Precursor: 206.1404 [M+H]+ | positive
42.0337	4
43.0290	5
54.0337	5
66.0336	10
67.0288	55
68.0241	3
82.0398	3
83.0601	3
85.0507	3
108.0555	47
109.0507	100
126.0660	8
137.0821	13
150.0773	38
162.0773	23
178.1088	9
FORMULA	C10H15N5
CLASS	Triazolopyrimidines
SMILES	n1c(C)cc(N(CC)CC)n2ncnc12
NAME	trapidil
INSTRUMENT	Orbitrap ID-X
COLLISION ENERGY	NCE 60%
